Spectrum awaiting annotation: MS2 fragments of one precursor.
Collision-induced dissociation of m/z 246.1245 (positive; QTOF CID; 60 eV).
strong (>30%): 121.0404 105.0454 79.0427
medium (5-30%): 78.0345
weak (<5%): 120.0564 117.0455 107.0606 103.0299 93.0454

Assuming [M+H]+, subtracting the adduct gives 246.1245 - 1.0073 = 245.1172 Da for the neutral.
10 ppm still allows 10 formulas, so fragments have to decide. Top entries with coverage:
C10H16FN3O3 -1.4 ppm, 3%
C13H15N3O2 +3.3 ppm, 80%
C8H16ClN7 +6.7 ppm, 3%
Given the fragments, C13H15N3O2 is the most plausible formula (+3.3 ppm; RDBE 8).
Key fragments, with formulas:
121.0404 C6H5N2O+, loss of C7H11NO
117.0455 C7H5N2+, loss of C6H11NO2
105.0454 C6H5N2+, loss of C7H11NO2
79.0427 C5H5N+, loss of C8H11N2O2
78.0345 C5H4N+, loss of C8H12N2O2
Annotation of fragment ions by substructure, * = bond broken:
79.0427 *c1ccncc1
78.0345 *c1ccncc1
The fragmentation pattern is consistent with OC1(Cc2nc(-c3ccncc3)no2)CCCC1, formula C13H15N3O2.
